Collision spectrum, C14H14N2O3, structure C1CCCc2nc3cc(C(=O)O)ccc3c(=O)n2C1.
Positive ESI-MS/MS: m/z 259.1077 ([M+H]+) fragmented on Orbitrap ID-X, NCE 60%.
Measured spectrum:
```
- 217.061;100
- 204.053;93
- 55.054;57
- 164.034;32
- 205.061;24
- 188.034;23
- 259.107;19
- 229.061;15
- 176.034;7
- 159.055;7
- 136.039;6
- 243.076;6
- 187.050;5
- 199.050;5
- 163.026;5
```
